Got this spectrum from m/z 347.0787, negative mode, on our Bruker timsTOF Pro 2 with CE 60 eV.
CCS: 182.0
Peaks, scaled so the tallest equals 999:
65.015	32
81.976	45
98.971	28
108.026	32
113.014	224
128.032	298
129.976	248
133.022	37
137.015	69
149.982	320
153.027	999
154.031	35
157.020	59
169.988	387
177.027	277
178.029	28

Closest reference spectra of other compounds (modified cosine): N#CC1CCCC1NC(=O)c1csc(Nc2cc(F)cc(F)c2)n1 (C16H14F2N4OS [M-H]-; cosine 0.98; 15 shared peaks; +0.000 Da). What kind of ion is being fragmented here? [M-H]-. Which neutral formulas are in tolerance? C11H17F4N2O4P (-0.7 ppm), C16H14F2N4OS (+1.0 ppm), C9H18ClFN4O7 (+3.4 ppm); 108 CHNOPSFCl formulas within 10 ppm. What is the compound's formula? C16H14F2N4OS. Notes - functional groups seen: amide; aniline nitrogen; nitrile; benzene ring; thiazole; aryl fluoride. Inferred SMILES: N#CC1CCC(NC(=O)c2csc(Nc3cc(F)cc(F)c3)n2)C1. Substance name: rac-N-[(1R,3S)-3-cyanocyclopentyl]-2-[(3,5-difluorophenyl)amino]-1,3-thiazole-4-carboxamide.
